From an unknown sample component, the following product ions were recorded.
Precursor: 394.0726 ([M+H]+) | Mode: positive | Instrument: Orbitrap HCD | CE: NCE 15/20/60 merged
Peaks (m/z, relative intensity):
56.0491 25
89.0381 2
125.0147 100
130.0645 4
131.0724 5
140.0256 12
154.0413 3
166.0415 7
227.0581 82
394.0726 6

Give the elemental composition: C18H17Cl2N3O3
Annotation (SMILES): O=C(NCc1ccc(Cl)cc1)NCC1CN(c2ccc(Cl)cc2)C(=O)O1
